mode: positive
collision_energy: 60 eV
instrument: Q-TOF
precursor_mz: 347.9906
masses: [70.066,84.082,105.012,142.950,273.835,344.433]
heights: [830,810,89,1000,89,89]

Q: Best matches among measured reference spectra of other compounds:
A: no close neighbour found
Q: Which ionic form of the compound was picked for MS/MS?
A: [M+H]+
Q: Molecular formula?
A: C12H14BrNO4S
Q: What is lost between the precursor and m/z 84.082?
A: C7H5BrO4S
Q: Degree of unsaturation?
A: 6
Q: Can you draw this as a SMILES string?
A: CCN(C1CC1)S(=O)(=O)c1ccc(C(=O)O)cc1Br
